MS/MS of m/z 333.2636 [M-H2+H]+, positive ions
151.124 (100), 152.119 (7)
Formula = C19H34N4O
Precursor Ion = C19H33N4O+
Fragments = 152.119 C8H14N3+; 151.124 C9H15N2+
Smiles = CCc1nn(C)c(CC)c1CN1CCCC(CC(C)(C)C(N)=O)C1
Instrument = Bruker timsTOF Pro 2
Collision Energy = 20 eV
